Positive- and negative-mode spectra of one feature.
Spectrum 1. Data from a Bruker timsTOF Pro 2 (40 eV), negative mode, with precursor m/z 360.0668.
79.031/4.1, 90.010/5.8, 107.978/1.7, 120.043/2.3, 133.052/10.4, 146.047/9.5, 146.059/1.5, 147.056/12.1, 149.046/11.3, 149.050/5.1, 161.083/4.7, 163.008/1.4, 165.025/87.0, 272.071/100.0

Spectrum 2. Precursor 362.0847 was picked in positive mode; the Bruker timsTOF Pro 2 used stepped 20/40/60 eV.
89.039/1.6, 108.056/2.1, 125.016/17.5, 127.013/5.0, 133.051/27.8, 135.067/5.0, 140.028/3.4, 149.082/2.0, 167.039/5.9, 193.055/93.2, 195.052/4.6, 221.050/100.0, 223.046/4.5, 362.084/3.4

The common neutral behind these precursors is 361.0741 from 360.0668 as [M-H]-; 361.0774 from 362.0847 as [M+H]+.
{"formula": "C16H16ClN5OS", "fragments": "from the [M-H]- precursor, 165.025 C6H5N4S-; 133.052 C6H5N4-", "smiles": "CC(Sc1ncnc2c1cnn2C)C(=O)NCc1ccc(Cl)cc1", "name": "N-[(4-chlorophenyl)methyl]-2-({1-methyl-1H-pyrazolo[3,4-d]pyrimidin-4-yl}sulfanyl)propanamide"}
